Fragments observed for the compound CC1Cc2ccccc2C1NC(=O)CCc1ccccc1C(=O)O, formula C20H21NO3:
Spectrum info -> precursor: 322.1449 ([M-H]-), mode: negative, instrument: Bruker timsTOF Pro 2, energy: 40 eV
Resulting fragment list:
103.054 5 C8H7-
129.071 23 C10H9-
130.066 4 C9H8N-
131.050 18 C9H7O-
144.081 6 C10H10N-
148.077 100 C9H10NO-
278.154 6 C19H20NO-
CCS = 177.4
